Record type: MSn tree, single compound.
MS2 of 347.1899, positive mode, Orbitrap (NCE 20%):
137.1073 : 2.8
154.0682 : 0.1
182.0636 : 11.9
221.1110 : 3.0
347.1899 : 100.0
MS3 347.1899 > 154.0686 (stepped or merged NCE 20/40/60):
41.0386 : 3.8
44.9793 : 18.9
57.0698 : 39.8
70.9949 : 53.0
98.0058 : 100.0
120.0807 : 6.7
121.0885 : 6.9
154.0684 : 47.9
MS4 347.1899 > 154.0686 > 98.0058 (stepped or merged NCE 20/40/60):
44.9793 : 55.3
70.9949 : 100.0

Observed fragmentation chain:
C18H27N4OS+ -(C10H15N3O)-> C8H12NS+ -(C4H8)-> C4H4NS+
adduct	[M+H]+
formula	C18H26N4OS
smiles	Cc1nc(C(C)(C)C)sc1C(=O)N(C)Cc1cnc(C(C)C)nc1
